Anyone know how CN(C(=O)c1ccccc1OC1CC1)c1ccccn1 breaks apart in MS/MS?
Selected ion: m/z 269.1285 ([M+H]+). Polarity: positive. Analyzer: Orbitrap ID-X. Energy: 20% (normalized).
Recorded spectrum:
peak_mz = 149.107,161.060,133.065,269.129,174.091,117.070,133.028,115.054
relative abundance = 100,54,24,9,8,8,4,3
ann = -,C10H9O2+,C9H9O+,C16H17N2O2+,C11H12NO+,C9H9+,C8H5O2+,C9H7+
